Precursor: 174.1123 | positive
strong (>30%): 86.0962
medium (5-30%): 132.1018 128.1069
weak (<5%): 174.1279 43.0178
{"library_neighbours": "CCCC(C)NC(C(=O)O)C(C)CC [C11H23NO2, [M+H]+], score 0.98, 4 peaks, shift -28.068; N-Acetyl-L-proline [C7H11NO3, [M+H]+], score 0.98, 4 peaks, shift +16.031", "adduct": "[M+H]+", "candidate_formulas": "C8H15NO3 (-1.0 ppm)", "formula": "C8H15NO3", "neutral_losses": "C2H2O (ketene) to 132.1018, CH2O2 (formic acid (or H2O + CO)) to 128.1069", "diagnostic_ions": "86.0962 = leucine/isoleucine immonium", "rdbe": "2", "class": "Carboxylic acids and derivatives / Amino acids, peptides, and analogues", "smiles": "CC(C)CC(NC(C)=O)C(=O)O", "name": "N-Acetyl-L-leucine", "reported_from": "Phaseolus vulgaris, Mus musculus", "instrument": "Orbitrap ID-X", "collision_energy": "20% (normalized)"}
